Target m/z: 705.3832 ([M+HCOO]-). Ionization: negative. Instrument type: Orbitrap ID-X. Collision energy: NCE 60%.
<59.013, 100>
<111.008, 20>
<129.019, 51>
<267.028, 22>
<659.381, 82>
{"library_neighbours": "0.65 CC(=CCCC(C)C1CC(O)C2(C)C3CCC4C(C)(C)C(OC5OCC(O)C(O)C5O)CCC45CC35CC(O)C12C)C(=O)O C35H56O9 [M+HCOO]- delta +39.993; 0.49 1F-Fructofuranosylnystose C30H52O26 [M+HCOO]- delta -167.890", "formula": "C37H56O10", "fragments": "129.019 C5H5O4-, 111.008 C5H3O3-, 59.013 C2H3O2-", "diagnostic_ions": "59.013 = acetate or sugar cross-ring ion", "rdbe": "10", "class": "Prenol lipids", "smiles": "COC(=O)C1OC(OC2CCC3(C)C(CCC4(C)C3CC=C3C5CC(C)(C)CCC5(C(=O)O)CCC34C)C2(C)C=O)C(O)C(O)C1O", "name": "gypsogenin-3-O-glucuronide"}
